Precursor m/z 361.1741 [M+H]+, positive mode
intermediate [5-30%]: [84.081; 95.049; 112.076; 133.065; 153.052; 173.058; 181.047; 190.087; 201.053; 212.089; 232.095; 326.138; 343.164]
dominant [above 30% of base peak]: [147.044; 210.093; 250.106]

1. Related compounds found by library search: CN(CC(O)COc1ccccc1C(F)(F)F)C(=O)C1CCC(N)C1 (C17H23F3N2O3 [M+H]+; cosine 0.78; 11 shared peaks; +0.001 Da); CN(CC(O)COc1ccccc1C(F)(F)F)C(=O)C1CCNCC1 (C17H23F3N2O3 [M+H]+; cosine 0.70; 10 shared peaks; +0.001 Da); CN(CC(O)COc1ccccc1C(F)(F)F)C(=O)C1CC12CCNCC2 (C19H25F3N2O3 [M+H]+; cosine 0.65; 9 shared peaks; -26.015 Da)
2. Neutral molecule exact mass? 360.1661
3. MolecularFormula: C17H23F3N2O3
4. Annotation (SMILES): CN(CC(O)COc1ccccc1C(F)(F)F)C(=O)C1CCCC1N
5. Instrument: Bruker timsTOF Pro 2
6. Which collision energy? 40 eV
7. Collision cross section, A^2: 177.1
